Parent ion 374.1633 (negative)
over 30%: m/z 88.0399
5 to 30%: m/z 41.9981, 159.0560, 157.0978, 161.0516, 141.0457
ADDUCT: [M-H]-
NEUTRAL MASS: 375.1707
FORMULA: C18H22FN5O3
FRAGMENTS: 161.0516 C9H6FN2-; 159.0560 C9H7N2O-; 157.0978 C7H13N2O2-; 88.0399 C3H6NO2-; 41.9981 CNO-
DIAGNOSTIC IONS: 41.9981 = cyanate
NAME: N-{[3-fluoro-4-(1H-imidazol-1-yl)phenyl]methyl}-4-(2-methoxyacetyl)piperazine-1-carboxamide
SMILES: COCC(=O)N1CCN(C(=O)NCc2ccc(-n3ccnc3)c(F)c2)CC1
INSTRUMENT: Orbitrap ID-X
COLLISION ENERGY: 60% (normalized)
